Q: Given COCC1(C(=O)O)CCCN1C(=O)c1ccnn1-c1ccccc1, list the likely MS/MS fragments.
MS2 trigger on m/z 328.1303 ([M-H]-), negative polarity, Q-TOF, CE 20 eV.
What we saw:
252.114   100 "C15H14N3O-"
170.048   18
143.062   17 "C9H7N2-"
328.130   14 "C17H18N3O4-"
116.050   13
224.119   10 "C14H14N3-"
82.065   6 "C5H8N-"
225.103   5 "C14H13N2O-"
186.067   4 "C10H8N3O-"
108.045   2 "C6H6NO-"
159.056   2
